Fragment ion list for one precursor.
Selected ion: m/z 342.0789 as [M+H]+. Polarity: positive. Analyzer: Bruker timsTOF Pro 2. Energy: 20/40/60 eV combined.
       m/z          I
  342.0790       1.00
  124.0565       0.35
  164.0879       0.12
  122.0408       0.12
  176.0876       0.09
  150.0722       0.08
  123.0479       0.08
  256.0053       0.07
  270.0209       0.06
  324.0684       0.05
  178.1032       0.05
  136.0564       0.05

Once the [M+H]+ adduct is accounted for, M = 342.0789 - 1.0073 = 341.0716 Da.
Mass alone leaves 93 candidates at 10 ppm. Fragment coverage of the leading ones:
C10H19N3O6S2 +0.3 ppm, 100%
C13H16ClN5O2S +0.9 ppm, 100%
C15H13F2NO6 +1.6 ppm, 100%
C13H15F4NO3S +2.2 ppm, 100%
Coverage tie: C13H15F4NO3S and C10H19N3O6S2. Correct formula C13H15F4NO3S, mass error +2.2 ppm, RDBE 5.
Top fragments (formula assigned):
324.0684 C13H14F4NO2S+, loss of water (H2O)
270.0209 C9H8F4NO2S+, loss of C4H8O
256.0053 C8H6F4NO2S+, loss of C5H10O
178.1032 C11H13FN+, loss of C2H3F3O3S
In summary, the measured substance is O=S(=O)(c1cc(F)ccc1N1CCCC(CO)C1)C(F)(F)F, of composition C13H15F4NO3S.
